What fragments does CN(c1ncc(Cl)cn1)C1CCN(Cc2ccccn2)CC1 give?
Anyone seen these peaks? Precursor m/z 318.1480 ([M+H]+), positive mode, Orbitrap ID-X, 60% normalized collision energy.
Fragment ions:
strong (>30%): 68.0491 [C4H6N+] 83.0725 [C5H9N+] 110.0596 121.0756 [C7H9N2+]
medium (5-30%): 82.0647 [C5H8N+] 93.0569 [C6H7N+] 144.0806 [C10H10N+] 175.1230 [C11H15N2+]
